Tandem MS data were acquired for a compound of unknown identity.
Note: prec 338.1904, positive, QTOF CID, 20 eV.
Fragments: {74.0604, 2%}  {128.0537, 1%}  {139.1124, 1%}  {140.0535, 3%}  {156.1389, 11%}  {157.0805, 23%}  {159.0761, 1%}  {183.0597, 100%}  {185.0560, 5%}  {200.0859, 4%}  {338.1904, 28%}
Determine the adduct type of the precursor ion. [M+H]+. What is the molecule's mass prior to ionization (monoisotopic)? 337.1824. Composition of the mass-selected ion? C17H28N3O2S+. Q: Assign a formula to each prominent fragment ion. 200.0859 C8H14N3OS+; 183.0597 C8H11N2OS+; 157.0805 C7H13N2S+; 156.1389 C9H18NO+; 140.0535 C7H10NS+. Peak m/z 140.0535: C7H10NS+. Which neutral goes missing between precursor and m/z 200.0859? C9H14O. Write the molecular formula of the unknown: C17H27N3O2S. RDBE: 6. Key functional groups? urea, thiazole. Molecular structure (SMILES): C(=O)(NCC(C)c1nc(C)cs1)NC1CCOC2(CCCC2)C1.
